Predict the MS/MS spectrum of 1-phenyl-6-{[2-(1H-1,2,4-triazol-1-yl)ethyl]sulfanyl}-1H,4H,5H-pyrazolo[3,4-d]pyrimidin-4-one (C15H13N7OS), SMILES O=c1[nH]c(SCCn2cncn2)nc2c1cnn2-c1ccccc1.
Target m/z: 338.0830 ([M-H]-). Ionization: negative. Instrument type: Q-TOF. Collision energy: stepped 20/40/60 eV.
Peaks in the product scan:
[68.026,32] = C2H2N3-
[141.046,2]
[211.062,4] = C11H7N4O-
[243.035,38] = C11H7N4OS-
[269.050,100] = C13H9N4OS-
[338.082,14] = C15H12N7OS-
